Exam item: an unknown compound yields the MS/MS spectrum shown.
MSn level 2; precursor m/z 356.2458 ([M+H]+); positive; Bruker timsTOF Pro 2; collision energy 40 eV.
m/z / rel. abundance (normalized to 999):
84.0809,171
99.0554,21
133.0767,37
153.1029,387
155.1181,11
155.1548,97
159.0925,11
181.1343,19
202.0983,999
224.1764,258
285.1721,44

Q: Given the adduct [M+H]+, what is the neutral mass? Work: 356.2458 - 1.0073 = 355.2385 Da.
Against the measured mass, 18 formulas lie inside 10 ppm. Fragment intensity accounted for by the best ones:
C17H30FN5O2 +0.5 ppm, 49%
C18H34N3O2P -1.0 ppm, 49%
C12H31ClFN9 +2.9 ppm, 64%
C20H29N5O +3.7 ppm, 100%
The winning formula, C20H29N5O, shows a +3.7 ppm deviation and RDBE 9.
What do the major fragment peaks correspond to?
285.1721 C16H21N4O+, loss of pyrrolidine (C4H9N)
224.1764 C12H22N3O+, loss of C8H8N2
202.0983 C11H12N3O+, loss of C9H18N2
155.1548 C9H19N2+, loss of C11H11N3O
153.1029 C8H13N2O+, loss of C12H17N3
133.0767 C8H9N2+, loss of C12H21N3O
84.0809 C5H10N+, loss of C15H20N4O
Putative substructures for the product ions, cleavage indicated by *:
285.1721 *CC1CCCN1C(=O)NCCn1c(C)nc2ccccc21
224.1764 *CCNC(=O)N1CCCC1CN1CCCC1
202.0983 *C(=O)NCCn1c(C)nc2ccccc21
155.1548 *N1CCCC1CN1CCCC1
Structure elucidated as Cc1nc2ccccc2n1CCNC(=O)N1CCCC1CN1CCCC1; its formula is C20H29N5O.
